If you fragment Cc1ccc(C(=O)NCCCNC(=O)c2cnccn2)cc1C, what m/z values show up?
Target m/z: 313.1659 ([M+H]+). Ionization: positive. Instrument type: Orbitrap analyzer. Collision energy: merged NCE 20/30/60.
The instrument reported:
133.0647 1000
105.0700 219
133.0762 140
313.1664 128
123.0806 91
163.0976 79
164.0817 77
79.0542 42
103.0541 20
